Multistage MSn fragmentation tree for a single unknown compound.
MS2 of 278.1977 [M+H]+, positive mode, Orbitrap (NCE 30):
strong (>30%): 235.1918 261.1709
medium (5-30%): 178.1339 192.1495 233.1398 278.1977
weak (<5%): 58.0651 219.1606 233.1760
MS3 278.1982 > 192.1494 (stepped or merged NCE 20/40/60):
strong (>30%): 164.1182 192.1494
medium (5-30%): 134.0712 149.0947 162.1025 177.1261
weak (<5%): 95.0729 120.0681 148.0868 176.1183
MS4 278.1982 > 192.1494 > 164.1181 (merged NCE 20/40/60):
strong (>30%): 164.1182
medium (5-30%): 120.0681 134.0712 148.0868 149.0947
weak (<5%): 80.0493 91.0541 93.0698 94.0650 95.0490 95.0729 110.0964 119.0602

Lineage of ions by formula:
C14H24N5O+ -(C3H6N2O)-> C11H18N3+ -(C2H4)-> C9H14N3+
State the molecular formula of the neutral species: C14H23N5O
Write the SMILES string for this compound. CC(C)(C)c1ccnc(N2CCCN(C(N)=O)CC2)n1
